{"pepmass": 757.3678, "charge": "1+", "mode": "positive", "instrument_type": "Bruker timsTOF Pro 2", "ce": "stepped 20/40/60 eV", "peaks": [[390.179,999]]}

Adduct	[2M+Na]+
Formula	C21H25N3O3
Fragments	390.179 C21H25N3NaO3+
